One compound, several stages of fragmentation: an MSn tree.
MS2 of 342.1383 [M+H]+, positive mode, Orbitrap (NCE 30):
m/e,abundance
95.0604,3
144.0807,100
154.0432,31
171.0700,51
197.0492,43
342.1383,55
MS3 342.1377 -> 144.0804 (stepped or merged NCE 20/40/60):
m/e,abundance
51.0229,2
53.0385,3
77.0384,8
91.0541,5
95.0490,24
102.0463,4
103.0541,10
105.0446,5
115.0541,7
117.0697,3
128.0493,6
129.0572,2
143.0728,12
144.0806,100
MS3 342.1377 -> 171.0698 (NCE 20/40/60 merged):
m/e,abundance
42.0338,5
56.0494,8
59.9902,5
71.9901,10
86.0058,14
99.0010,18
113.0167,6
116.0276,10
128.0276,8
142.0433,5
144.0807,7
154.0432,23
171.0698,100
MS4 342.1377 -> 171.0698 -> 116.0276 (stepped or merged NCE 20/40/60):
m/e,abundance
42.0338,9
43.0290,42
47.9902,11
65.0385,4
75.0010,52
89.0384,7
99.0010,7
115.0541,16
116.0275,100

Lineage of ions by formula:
C17H20N5OS+ -(C7H10N4OS)-> C10H10N+
C17H20N5OS+ -(C11H9NO)-> C6H11N4S+ -(C3H5N)-> C3H6N3S+
- Give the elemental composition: C17H19N5OS
- What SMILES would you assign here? Cc1nnc(N2CC(NC(=O)Cc3cn(C)c4ccccc34)C2)s1
